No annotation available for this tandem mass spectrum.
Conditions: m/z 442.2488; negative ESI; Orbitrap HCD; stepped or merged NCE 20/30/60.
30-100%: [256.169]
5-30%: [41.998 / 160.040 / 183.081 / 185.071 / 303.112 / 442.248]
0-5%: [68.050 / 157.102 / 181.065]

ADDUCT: [M-H]-
FORMULA: C28H33N3O2
GROUPS: amide, lactam, benzene ring, indole
NAME: EiM08-30567
SMILES: CCCCN1C(=O)c2ccccc2C(C(=O)NCCc2c[nH]c3ccccc23)C12CCCC2
